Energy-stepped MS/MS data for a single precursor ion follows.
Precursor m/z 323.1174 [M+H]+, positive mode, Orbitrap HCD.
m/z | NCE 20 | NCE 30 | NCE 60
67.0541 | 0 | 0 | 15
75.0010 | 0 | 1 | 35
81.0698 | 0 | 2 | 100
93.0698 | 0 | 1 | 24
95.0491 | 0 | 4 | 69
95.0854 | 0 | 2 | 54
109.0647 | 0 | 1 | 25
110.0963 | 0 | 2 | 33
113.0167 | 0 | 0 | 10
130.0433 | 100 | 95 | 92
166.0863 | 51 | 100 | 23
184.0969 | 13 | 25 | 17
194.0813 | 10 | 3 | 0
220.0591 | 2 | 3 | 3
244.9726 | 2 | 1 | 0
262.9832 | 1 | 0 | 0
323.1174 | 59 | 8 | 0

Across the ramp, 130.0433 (C4H8N3S+) is the base peak at the low end and 81.0698 (C6H9+) at the high end.
{"formula": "C14H18N4O3S", "smiles": "CCc1nnc(NC(=O)CN2C(=O)C3CCCCC3C2=O)s1"}
